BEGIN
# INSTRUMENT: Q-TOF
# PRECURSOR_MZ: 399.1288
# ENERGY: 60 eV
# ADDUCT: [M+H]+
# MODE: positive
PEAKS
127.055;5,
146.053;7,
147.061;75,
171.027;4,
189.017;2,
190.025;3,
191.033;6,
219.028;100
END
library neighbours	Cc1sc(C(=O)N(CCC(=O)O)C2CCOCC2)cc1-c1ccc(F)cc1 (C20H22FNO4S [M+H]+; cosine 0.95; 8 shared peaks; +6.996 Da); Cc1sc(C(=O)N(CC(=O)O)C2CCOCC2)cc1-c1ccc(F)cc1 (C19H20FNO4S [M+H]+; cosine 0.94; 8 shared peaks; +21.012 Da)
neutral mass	398.1213
formula	C20H19FN4O2S
fragments	219.028 C12H8FOS+, 191.033 C11H8FS+, 171.027 C11H7S+
rdbe	13
smiles	N1(c2cnn(C)c2)CCN(C(=O)c2cc(-c3ccc(F)cc3)c(C)s2)CC1=O
